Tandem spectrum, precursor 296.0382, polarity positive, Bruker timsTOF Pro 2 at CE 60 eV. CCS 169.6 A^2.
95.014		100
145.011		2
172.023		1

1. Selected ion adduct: [M+H-NH3]+
2. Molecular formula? C16H12N2O3S
3. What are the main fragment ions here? 95.014 C5H3O2+
4. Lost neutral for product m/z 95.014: C11H7NOS
5. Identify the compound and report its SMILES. NC(=O)c1cc(-c2ccccc2)sc1NC(=O)c1ccoc1
